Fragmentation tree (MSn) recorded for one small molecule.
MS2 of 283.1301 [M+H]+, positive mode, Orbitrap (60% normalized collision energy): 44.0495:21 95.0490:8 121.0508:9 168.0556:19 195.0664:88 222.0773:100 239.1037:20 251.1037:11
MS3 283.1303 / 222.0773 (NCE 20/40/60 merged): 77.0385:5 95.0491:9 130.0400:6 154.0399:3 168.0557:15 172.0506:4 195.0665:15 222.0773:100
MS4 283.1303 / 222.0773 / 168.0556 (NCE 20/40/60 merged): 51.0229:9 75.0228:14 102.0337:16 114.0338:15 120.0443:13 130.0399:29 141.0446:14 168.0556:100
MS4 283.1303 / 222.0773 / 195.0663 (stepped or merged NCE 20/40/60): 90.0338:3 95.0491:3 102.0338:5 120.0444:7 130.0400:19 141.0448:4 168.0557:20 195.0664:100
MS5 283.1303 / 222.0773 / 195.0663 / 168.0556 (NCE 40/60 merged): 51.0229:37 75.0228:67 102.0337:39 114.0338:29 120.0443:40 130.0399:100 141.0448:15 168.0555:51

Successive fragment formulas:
C14H15N6O+, minus C2H7NO gives C12H8N5+, minus C2H2N2 gives C10H6N3+
C14H15N6O+, minus C2H7NO gives C12H8N5+, minus CHN gives C11H7N4+, minus CHN gives C10H6N3+
formula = C14H14N6O
smiles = OCCNc1nc(Nc2ccccc2)nc2nccnc12
